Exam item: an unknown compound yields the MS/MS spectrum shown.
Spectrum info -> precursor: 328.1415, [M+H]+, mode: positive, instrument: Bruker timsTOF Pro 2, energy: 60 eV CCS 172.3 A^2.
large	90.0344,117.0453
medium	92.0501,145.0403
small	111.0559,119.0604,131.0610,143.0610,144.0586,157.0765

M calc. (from [M+H]+): 328.1415 - 1.0073 = 327.1342 Da
Mass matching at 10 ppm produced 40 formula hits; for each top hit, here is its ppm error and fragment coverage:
C13H18FN5O4 -0.2 ppm, 100%
C14H22N3O4P -1.7 ppm, 100%
C16H17N5O3 +3.3 ppm, 100%
C21H17N3O -9.0 ppm, 100%
While C16H17N5O3 and C21H17N3O explain an equal share of the peaks, the assignment goes to C16H17N5O3 (+3.3 ppm, RDBE 11).
Candidate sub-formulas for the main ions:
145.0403 C8H5N2O+, loss of C8H13N3O2
117.0453 C7H5N2+, loss of C9H13N3O3
In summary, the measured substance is C1OCC(Oc2cnn(C)c2)C1NC(=O)c1ncc2ccccn12, of composition C16H17N5O3.
